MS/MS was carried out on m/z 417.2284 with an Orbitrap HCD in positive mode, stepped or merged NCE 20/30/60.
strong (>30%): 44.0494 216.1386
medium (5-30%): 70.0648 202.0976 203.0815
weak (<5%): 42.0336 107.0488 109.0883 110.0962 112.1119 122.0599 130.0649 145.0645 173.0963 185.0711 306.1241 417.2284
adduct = [M+H]+
formula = C25H28N4O2
groups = amide; tertiary amine; benzene ring; piperidine; imidazole
smiles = Cc1[nH]c(-c2ccccc2)nc1C(=O)NC1CC2(CCN(C)CC2)Oc2ccccc21
